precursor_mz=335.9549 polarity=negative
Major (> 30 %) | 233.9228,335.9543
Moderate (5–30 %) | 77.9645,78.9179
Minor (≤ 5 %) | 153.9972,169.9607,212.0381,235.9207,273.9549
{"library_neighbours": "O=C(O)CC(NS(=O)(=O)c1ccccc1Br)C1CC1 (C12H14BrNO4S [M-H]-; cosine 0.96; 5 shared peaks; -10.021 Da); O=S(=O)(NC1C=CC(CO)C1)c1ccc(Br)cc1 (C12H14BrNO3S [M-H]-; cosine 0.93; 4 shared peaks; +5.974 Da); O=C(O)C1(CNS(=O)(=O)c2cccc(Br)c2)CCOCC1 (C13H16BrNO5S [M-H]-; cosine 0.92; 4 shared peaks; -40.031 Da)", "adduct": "[M-H]-", "formula": "C10H12BrNO5S", "fragments": "233.9228 C6H5BrNO2S-; 78.9179 Br-; 77.9645 NO2S-", "smiles": "CC(O)(CNS(=O)(=O)c1ccccc1Br)C(=O)O", "name": "3-(2-bromobenzenesulfonamido)-2-hydroxy-2-methylpropanoic acid", "instrument": "Bruker timsTOF Pro 2", "collision_energy": "stepped 20/40/60 eV", "ccs": "159.7"}
